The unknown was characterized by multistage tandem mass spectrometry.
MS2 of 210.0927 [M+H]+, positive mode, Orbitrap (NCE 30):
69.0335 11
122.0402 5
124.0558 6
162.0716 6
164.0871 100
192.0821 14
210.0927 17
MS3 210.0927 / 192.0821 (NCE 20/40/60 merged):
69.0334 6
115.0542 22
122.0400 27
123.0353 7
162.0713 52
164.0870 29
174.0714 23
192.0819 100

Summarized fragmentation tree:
C11H13FNO2+, minus H2O gives C11H11FNO+
{"formula": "C11H12FNO2", "smiles": "O=C(O)C1CCN(c2ccccc2F)C1"}
